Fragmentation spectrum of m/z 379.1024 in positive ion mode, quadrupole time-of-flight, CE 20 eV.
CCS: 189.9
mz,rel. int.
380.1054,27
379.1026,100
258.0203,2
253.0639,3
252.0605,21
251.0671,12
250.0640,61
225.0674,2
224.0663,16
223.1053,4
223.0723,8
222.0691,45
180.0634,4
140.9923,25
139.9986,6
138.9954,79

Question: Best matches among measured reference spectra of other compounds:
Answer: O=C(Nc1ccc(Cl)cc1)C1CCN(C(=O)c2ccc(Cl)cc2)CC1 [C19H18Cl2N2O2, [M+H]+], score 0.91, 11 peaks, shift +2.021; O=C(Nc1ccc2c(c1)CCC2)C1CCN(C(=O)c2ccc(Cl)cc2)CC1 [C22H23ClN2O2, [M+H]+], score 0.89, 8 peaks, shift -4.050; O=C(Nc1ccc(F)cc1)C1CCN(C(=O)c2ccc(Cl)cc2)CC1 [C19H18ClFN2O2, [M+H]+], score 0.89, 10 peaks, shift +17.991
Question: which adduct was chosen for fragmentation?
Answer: [M+H]+
Question: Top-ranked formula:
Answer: C19H17ClF2N2O2
Question: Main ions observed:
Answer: 250.0640 C13H13ClNO2+, 180.0634 C10H8F2N+
Question: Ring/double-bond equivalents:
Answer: 11
Question: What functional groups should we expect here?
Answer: amide, benzene ring, piperidine, aryl fluoride, aryl chloride
Question: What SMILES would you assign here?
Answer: c1cc(F)c(NC(=O)C2CCCN(C(=O)c3ccc(Cl)cc3)C2)cc1F
